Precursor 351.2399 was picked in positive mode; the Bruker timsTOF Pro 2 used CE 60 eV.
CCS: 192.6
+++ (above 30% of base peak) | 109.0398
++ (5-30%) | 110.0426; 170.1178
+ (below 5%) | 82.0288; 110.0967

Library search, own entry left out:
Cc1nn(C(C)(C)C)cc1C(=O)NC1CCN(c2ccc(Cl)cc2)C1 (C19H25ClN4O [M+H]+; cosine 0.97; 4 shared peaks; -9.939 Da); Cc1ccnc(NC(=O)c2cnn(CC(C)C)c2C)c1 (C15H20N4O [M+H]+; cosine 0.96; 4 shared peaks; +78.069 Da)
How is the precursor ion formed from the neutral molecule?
[M+H]+
Exact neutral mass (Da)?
350.2318
Chemical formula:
C18H30N4O3
Q: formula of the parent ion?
C18H31N4O3+
For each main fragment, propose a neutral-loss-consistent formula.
170.1178 C9H16NO2+, 110.0967 C7H12N+, 109.0398 C5H5N2O+
Which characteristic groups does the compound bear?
ester, amide, tertiary amine, piperidine, pyrazole
Compound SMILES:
Cn1cc(C(=O)NCC2CCN(CCC(=O)OC(C)(C)C)CC2)cn1
